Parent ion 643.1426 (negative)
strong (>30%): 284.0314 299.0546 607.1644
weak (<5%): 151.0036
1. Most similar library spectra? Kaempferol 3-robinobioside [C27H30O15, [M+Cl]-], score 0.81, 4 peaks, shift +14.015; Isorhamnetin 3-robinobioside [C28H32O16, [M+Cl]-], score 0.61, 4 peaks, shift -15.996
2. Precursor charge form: [M+Cl]-
3. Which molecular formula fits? C28H32O15
4. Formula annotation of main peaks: 607.1644 C28H31O15-
5. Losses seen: ClH (hydrogen chloride) to 607.1644
6. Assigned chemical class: Flavonoid glycosides
7. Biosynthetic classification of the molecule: Shikimates and Phenylpropanoids; Flavonoids; Flavones
8. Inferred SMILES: COc1ccc(-c2cc(=O)c3c(O)cc(OC4OC(COC5OC(C)C(O)C(O)C5O)C(O)C(O)C4O)cc3o2)cc1O
9. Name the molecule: diosmin
10. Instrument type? Orbitrap ID-X, MSn scans merged into one pseudo-MS2
11. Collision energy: stepped or merged NCE 15/20/40/60
